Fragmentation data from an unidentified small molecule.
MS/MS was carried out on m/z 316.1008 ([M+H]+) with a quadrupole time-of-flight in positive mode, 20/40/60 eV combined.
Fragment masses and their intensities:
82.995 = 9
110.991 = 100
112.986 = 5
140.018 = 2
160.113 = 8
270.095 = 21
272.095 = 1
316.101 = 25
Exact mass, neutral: 315.0929
Calculated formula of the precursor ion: C17H18NO3S+
Predicted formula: C17H17NO3S
Calculate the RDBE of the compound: 10
What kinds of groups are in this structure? carboxylic acid, amide, benzene ring, piperidine, thiophene
What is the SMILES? O=C(c1ccsc1)N1CCC(C(=O)O)(c2ccccc2)CC1
